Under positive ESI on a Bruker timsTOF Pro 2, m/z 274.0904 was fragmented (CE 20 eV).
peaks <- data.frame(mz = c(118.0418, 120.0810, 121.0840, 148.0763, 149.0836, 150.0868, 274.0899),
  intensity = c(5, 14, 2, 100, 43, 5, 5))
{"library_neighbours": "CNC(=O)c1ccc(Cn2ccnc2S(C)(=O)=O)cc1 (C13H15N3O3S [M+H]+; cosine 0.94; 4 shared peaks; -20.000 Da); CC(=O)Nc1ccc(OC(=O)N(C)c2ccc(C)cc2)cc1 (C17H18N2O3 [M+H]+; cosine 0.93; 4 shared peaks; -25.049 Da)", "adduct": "[M+H]+", "formula": "C15H15NO2S", "fragments": "149.0836 C9H11NO+; 148.0763 C9H10NO+; 120.0810 C8H10N+; 118.0418 C8H6O+", "smiles": "CNC(=O)c1ccc(CSc2ccccc2O)cc1"}
